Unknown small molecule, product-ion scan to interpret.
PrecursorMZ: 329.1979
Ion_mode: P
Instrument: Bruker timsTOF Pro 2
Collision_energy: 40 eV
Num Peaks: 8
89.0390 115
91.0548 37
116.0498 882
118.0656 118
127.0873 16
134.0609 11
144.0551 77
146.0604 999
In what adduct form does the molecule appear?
[M+H]+
Which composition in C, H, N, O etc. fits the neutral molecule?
C18H24N4O2
Functional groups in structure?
methoxy, tertiary amine, nitrile, urea, benzene ring, piperidine
Output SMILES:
COc1ccc(C#N)cc1CN1CCC2C(C1)NC(=O)N2C(C)C
